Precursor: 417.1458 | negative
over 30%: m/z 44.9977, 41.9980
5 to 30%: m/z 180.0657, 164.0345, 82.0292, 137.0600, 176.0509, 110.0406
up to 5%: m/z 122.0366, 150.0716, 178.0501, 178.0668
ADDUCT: [M+HCOO]-
CANDIDATE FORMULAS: C13H18F2N8O3 (+1.6 ppm), C15H24N4O5S (+2.3 ppm), C20H21FN2O4 (-2.5 ppm), C13H26FN2O7P (+3.8 ppm); 48 CHNOPSFCl formulas within 5 ppm
FORMULA: C20H21FN2O4
SMILES: c1c(OC)cc(OC)cc1C(=O)NCC1CC(=O)N(c2ccc(F)cc2)C1
INSTRUMENT: Orbitrap ID-X
COLLISION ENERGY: 60% (normalized)
